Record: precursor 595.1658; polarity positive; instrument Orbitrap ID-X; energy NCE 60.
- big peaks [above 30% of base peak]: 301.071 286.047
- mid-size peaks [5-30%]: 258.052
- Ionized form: [M+H]+
- what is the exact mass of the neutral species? 594.1585
- Which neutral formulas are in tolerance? C27H30O15 (+0.1 ppm), C22H37Cl2FN2O9S (+0.7 ppm), C14H35Cl2F2N10O5PS (-1.7 ppm), C18H35N4O14PS (-3.8 ppm); 453 CHNOPSFCl formulas within 5 ppm
- Formula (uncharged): C27H30O15
- Identify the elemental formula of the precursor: C27H31O15+
- Which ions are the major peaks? 301.071 C16H13O6+; 286.047 C15H10O6+; 258.052 C14H10O5+
- Name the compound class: Flavonoids
- State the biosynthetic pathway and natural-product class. Shikimates and Phenylpropanoids; Flavonoids; Flavones
- SMILES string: COc1cc(-c2cc(=O)c3c(O)cc(OC4OC(CO)C(O)C(O)C4OC4OCC(O)(CO)C4O)cc3o2)ccc1O
- Name: 3'-Methoxyapiin
- Which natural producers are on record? Apium graveolens
